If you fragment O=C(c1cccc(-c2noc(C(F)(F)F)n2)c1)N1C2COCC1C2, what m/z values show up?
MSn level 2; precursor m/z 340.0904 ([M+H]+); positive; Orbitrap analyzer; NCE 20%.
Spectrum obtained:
strong (>30%): 241.0221 340.0901
medium (5-30%): 82.0651 55.0542 83.0491 258.0485
weak (<5%): 101.0597
